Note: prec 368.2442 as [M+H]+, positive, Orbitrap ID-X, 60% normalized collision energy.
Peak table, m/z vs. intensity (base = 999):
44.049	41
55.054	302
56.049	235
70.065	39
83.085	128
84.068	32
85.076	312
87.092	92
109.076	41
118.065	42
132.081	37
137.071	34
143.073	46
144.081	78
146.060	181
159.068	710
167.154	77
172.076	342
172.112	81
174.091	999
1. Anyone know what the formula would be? C21H29N5O
2. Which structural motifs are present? amide, tertiary amine, benzene ring, piperidine
3. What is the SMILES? CCc1ccc(-n2cc(C(=O)N3CCC(N4CCCCC4)CC3)nn2)cc1
